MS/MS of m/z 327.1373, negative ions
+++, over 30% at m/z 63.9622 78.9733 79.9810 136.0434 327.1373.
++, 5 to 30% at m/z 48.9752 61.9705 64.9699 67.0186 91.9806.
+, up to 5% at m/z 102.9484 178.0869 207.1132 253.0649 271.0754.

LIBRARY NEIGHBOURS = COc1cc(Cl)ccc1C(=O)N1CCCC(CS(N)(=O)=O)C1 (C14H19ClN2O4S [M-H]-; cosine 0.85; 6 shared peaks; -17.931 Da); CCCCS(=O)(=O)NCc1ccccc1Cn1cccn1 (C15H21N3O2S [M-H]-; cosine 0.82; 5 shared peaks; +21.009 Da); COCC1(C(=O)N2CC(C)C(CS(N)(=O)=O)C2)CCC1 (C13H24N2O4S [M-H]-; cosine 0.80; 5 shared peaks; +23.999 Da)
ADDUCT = [M-H]-
NEUTRAL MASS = 328.1457
FORMULA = C15H24N2O4S
SMILES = CCCCS(=O)(=O)NCC1CCN(C(=O)c2ccoc2)CC1
INSTRUMENT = Orbitrap ID-X, MSn scans merged into one pseudo-MS2
COLLISION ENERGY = stepped or merged NCE 20/40/45/60
